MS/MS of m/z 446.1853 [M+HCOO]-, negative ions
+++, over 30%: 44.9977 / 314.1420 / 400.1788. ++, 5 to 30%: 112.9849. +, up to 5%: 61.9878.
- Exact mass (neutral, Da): 401.1870
- Formula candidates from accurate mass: C22H28ClN3O2 (+0.2 ppm), C12H26ClF2N9O2 (+1.2 ppm), C20H24FN5O3 (+1.9 ppm), C11H29FN9O2PS (-3.9 ppm); 39 CHNOPSFCl formulas within 5 ppm
- From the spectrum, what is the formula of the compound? C22H28ClN3O2
- Inferred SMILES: Cc1cc(N2CCC(CNC(=O)C(C)(C)Oc3ccc(Cl)cc3)CC2)ccn1
- MS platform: Orbitrap ID-X
- Collision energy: NCE 15
